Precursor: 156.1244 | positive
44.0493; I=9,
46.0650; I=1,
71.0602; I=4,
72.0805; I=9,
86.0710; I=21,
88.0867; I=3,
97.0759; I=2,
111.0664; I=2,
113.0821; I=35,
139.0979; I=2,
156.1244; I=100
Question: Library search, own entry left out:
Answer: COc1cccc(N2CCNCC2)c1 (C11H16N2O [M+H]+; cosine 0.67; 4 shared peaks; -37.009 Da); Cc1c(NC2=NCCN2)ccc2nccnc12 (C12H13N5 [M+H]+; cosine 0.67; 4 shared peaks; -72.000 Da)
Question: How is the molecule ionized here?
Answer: [M+H]+
Question: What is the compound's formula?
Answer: C6H13N5
Question: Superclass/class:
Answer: Triazines / Aminotriazines
Question: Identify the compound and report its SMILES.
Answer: N(C)(C)C1=NC(C)N=C(N)N1
Question: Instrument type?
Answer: Orbitrap ID-X
Question: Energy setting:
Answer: NCE 20%
